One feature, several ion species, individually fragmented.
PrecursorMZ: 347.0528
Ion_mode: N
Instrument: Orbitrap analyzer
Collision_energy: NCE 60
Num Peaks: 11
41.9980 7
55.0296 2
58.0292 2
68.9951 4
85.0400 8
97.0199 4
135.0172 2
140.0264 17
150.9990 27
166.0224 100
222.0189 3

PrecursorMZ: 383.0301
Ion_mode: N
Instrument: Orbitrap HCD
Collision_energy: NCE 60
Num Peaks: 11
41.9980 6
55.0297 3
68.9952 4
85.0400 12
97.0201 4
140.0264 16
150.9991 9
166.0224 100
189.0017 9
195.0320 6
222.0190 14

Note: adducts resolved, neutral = 348.0601 from 347.0528 as [M-H]-, 348.0607 from 383.0301 as [M+Cl]-.
- Empirical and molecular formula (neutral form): C13H12ClF3N4O2
- Top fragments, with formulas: from the [M-H]- precursor, 140.0264 C5H3FN3O-, 68.9951 CF3-, 41.9980 CNO-
- Output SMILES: c1(C(F)(F)F)nn(CC(=O)Nc2ccc(C)c(Cl)c2)c(=O)n1C
